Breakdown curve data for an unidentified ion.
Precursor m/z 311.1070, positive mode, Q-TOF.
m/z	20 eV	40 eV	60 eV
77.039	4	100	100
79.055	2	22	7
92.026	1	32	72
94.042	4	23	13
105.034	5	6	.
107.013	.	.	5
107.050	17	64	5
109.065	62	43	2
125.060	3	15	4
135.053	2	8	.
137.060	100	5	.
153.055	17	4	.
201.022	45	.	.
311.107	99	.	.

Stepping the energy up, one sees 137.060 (C8H9O2+) lose its lead to 77.039 (C6H5+).
Which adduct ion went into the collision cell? [M+H]+
Formula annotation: C14H18N2O4S
SMILES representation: c1cnc(C(C)C)n1S(=O)(=O)c1cc(OC)ccc1OC
